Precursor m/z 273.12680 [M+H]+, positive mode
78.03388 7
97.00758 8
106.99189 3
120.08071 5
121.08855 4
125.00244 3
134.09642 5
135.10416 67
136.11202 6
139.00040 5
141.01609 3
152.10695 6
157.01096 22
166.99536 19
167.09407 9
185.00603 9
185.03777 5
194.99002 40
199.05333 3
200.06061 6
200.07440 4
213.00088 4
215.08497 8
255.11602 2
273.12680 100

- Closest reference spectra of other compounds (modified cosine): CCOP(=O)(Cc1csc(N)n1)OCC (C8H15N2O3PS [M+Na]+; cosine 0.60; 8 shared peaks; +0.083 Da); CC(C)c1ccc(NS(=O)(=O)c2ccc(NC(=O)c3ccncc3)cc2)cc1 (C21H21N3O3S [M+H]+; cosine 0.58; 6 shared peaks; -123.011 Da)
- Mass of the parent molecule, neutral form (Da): 272.1195
- Proposed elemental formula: C12H20N2O3S
- Key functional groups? alcohol, sulfonamide, pyridine
- What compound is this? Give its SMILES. O=S(=O)(NCC(C)O)c1ccc(C(C)(C)C)nc1
- Which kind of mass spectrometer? Orbitrap ID-X
- Collision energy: NCE 20/45/60 merged
